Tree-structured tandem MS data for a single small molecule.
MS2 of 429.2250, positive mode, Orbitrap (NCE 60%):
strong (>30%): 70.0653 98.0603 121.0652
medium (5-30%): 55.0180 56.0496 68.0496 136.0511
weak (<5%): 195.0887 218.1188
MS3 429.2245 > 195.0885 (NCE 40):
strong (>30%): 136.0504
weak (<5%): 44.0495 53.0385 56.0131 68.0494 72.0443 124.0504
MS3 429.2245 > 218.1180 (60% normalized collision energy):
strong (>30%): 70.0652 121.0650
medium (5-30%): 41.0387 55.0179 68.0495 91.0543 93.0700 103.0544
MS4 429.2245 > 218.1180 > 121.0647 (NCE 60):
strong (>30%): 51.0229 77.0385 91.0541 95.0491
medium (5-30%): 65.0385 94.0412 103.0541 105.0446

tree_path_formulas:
C21H29N6O4+ -(C13H18N2O2)-> C8H11N4O2+
C21H29N6O4+ -(C8H13N5O2)-> C13H16NO2+ -(C5H7NO)-> C8H9O+
Adduct: [M+H]+. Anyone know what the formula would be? C21H28N6O4. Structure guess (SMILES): CNC(=O)Cn1nc(NC(=O)NC(C)c2ccc(OCC(=O)NC3CC3)cc2)cc1C.
